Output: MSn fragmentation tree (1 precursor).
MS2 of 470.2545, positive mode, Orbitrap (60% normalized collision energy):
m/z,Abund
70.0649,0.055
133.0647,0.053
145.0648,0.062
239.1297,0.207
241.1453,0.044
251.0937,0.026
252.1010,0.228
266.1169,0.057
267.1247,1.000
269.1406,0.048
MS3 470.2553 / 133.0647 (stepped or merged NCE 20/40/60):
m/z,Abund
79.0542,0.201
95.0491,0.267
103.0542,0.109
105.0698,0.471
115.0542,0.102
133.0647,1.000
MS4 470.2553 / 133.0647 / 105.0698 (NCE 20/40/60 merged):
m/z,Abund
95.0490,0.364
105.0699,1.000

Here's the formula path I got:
C28H32N5O2+, minus C19H23N5O gives C9H9O+, minus CO gives C8H9+
Q: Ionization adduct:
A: [M+H]+
Q: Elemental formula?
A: C28H31N5O2
Q: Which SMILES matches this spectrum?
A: CC1(C)C(=O)N(C2CCc3c(O)cccc32)c2nc(Nc3cccc(CN4CCCC4)c3)ncc21
